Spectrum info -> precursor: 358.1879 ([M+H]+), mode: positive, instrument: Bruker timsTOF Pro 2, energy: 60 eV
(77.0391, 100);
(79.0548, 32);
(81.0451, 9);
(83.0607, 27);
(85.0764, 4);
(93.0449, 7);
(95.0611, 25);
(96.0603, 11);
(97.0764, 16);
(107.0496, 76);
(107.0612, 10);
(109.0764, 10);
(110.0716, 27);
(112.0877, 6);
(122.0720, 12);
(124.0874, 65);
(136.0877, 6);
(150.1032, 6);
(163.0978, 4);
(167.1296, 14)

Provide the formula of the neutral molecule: C18H23N5O3
What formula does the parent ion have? C18H24N5O3+
For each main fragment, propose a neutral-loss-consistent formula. 124.0874 C6H10N3+; 107.0496 C7H7O+; 77.0391 C6H5+
Motif-indicating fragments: 77.0391 = phenyl
SMILES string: Cn1cc(N2CCN(C(=O)CNC(=O)COc3ccccc3)CC2)cn1
Name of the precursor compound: N-{2-[4-(1-methyl-1H-pyrazol-4-yl)piperazin-1-yl]-2-oxoethyl}-2-phenoxyacetamide
